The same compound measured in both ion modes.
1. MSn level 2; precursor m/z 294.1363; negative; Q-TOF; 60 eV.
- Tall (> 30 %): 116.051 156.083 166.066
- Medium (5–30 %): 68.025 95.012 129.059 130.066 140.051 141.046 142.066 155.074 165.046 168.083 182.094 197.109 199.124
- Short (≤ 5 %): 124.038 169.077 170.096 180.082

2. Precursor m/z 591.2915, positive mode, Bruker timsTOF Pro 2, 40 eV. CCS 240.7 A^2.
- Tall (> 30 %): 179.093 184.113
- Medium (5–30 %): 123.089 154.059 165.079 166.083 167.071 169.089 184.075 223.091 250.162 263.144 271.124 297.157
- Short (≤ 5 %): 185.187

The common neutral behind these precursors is 295.1436 from 294.1363 as [M-H]-; 295.1421 from 591.2915 as [2M+H]+.
{"formula": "C16H17N5O", "fragments": "from the [M-H]- precursor, 166.066 C12H8N-; 156.083 C11H10N-; 155.074 C11H9N-; 142.066 C10H8N-; 116.051 C8H6N-", "smiles": "O=C(c1c[nH]nn1)N1CCCCC1c1cc2ccccc2[nH]1"}
